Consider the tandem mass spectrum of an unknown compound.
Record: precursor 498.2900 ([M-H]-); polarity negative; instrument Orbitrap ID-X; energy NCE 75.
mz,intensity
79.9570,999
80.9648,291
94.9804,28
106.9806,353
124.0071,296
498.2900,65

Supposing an [M-H]- ion, M works out to 498.2900 + 1.0073 = 499.2973 Da.
53 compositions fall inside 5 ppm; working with C26H45NO6S (+1.0 ppm; RDBE 5).
Annotated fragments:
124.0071 C2H6NO3S-, loss of C24H38O3; taurine
106.9806 C2H3O3S-, loss of C24H41NO3
80.9648 HO3S-, loss of C26H43NO3
79.9570 O3S-, loss of C26H44NO3; SO3 radical anion
Fragmentation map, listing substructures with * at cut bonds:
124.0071 *NCCS(=O)(=O)O
106.9806 *CCS(=O)(=O)O
80.9648 *S(=O)(=O)O
79.9570 *S(=O)(=O)O
Predicted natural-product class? Terpenoids > Steroids > Cholane steroids
Which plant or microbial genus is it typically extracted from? Homo
Everything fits CC(CCC(=O)NCCS(=O)(=O)O)C1CCC2C3C(O)CC4CC(O)CCC4(C)C3CCC12C, a C26H45NO6S molecule.
